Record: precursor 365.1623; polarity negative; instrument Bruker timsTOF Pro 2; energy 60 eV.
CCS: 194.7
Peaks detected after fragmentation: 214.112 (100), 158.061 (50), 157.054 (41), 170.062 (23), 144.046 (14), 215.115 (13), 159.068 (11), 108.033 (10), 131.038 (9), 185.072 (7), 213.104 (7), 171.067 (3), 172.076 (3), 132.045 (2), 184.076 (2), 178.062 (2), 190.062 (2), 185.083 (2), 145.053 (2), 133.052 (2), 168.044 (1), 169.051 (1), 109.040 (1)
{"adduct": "[M-H]-", "formula": "C20H22N4O3", "smiles": "COc1ccc2[nH]cc(C3CCN(C(=O)c4cc(C(N)=O)c[nH]4)CC3)c2c1", "name": "5-[4-(5-methoxy-1H-indol-3-yl)piperidine-1-carbonyl]-1H-pyrrole-3-carboxamide"}
